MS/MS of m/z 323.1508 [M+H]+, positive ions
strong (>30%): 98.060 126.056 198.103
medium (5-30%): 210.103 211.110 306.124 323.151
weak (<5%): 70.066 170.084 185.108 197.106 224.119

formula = C18H18N4O2
fragments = 306.124 C18H16N3O2+; 224.119 C14H14N3+; 210.103 C13H12N3+; 198.103 C12H12N3+; 126.056 C6H8NO2+; 98.060 C5H8NO+
groups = imide, nitrile, benzene ring, pyridine
smiles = c1nc2c(C)cc(C)cc2c(NCCN2C(=O)CCC2=O)c1C#N
instrument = Bruker timsTOF Pro 2
collision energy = 40 eV
ccs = 179.2
